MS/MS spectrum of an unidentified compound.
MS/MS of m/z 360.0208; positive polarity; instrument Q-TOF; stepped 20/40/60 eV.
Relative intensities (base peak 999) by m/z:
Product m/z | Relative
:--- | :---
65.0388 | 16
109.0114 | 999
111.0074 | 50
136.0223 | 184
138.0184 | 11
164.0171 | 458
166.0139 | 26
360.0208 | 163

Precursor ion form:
[M+H]+
Proposed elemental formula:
C16H10ClN3O3S
Deduced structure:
O=c1onc(-c2ccccc2Cl)n1Cc1coc(-c2cccs2)n1
